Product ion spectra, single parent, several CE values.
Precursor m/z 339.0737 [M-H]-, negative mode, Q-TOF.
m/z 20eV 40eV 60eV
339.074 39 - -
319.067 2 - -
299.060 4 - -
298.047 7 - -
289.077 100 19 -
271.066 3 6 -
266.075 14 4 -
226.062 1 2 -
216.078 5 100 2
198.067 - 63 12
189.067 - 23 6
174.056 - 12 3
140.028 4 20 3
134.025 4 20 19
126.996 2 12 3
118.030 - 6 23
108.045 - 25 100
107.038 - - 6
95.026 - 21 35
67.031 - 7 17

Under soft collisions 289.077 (C13H13N4O2S-) leads; under hard collisions 108.045 (C6H6NO-) leads.
Formula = C14H14F2N4O2S
Smiles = Cc1nsc(NC2CCN(c3ccccc3OC(F)F)C2=O)n1
Name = 1-[2-(difluoromethoxy)phenyl]-3-[(3-methyl-1,2,4-thiadiazol-5-yl)amino]pyrrolidin-2-one
